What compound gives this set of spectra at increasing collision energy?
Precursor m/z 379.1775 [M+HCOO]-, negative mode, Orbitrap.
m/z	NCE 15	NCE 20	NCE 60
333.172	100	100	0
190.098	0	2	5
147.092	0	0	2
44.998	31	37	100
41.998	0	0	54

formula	C20H22N4O
smiles	O=C(NCCc1c[nH]c2ccccc12)c1ccc(NCC2CC2)nc1
